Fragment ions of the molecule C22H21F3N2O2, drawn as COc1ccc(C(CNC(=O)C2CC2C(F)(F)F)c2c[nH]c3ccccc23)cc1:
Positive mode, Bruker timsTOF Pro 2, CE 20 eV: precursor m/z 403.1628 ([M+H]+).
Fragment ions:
114.092 (180), 150.086 (195), 150.092 (999), 250.118 (34), 250.121 (43), 250.125 (34), 264.124 (28), 286.088 (81), 286.100 (120), 286.106 (630), 287.140 (21), 295.111 (37), 297.082 (54)
CCS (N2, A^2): 285.3
